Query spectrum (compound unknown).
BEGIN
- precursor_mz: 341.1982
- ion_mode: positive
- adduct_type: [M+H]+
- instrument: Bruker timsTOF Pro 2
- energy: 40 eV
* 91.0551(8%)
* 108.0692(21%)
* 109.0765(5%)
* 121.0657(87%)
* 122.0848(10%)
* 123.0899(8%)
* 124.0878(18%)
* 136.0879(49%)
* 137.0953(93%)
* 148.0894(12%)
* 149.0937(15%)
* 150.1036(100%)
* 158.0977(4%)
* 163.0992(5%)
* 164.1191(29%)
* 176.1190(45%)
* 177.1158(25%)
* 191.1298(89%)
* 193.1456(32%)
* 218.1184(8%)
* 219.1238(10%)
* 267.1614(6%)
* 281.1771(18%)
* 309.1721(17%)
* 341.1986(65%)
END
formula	C19H24N4O2
smiles	O(C)C(C(=O)N1CCN(c2cc(C)nc(C)n2)CC1)c1ccccc1
name	(2R)-1-[4-(2,6-dimethylpyrimidin-4-yl)piperazin-1-yl]-2-methoxy-2-phenylethan-1-one
